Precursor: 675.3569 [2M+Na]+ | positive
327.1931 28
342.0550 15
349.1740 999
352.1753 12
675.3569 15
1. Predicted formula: C16H26N2O5
2. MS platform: Bruker timsTOF Pro 2
3. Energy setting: 20 eV
4. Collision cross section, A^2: 239.6
